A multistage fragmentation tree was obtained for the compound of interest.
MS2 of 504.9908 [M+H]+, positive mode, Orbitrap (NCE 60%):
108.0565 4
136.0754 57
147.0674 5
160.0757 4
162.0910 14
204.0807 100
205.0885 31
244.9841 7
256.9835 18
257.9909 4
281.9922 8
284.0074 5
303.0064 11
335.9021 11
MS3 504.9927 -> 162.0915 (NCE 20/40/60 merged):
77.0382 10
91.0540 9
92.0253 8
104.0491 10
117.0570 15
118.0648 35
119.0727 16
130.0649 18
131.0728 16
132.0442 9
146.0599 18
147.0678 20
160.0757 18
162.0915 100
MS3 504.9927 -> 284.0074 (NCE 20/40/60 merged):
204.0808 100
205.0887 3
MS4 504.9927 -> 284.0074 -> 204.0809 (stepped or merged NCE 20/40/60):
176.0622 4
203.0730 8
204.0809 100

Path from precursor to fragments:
C22H20Br2FN2O+ -(C12H8Br2FN)-> C10H12NO+
C22H20Br2FN2O+ -(C7H9BrFNO)-> C15H11BrN+
FORMULA: C22H19Br2FN2O
SMILES: COc1cccc(NCC(F)Cn2c3ccc(Br)cc3c3cc(Br)ccc32)c1
NAME: P7C3-A20
